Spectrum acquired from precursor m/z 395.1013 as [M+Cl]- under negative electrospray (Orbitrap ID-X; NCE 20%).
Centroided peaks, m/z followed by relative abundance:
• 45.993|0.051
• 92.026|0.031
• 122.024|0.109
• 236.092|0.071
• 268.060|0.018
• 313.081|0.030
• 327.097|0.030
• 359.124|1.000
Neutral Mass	360.1321
Fragments	359.124 C18H19N2O6-, 327.097 C17H15N2O5-, 236.092 C12H14NO4-, 122.024 C6H4NO2-, 45.993 NO2-
Formula	C18H20N2O6
Name	nitrendipine
Smiles	CCOC(=O)C1=C(C)NC(C)=C(C(=O)OC)C1c1cccc([N+](=O)[O-])c1
